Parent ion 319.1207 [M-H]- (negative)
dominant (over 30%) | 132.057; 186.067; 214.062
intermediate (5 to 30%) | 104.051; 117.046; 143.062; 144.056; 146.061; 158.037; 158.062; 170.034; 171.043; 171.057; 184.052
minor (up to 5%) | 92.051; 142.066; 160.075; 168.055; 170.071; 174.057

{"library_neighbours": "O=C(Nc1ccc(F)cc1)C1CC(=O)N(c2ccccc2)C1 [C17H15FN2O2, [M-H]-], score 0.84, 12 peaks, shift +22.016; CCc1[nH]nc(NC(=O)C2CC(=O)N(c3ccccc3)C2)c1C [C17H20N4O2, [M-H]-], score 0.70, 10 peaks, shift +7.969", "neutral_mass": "320.1273", "candidate_formulas": "C13H19F3N4S (-0.9 ppm), C12H22Cl2N6 (-1.0 ppm), C18H16N4O2 (+2.0 ppm), C10H20N6O4S (+4.1 ppm); 50 CHNOPSFCl formulas within 10 ppm", "formula": "C18H16N4O2", "fragments": "214.062 C11H8N3O2-; 186.067 C10H8N3O-; 132.057 C7H6N3-", "groups": "amide; lactam; benzene ring; pyrazole", "smiles": "C1C(=O)N(c2ccccc2)CC1C(=O)Nc1ccc2c[nH]nc2c1", "instrument": "Bruker timsTOF Pro 2", "collision_energy": "40 eV", "ccs": "182.8"}
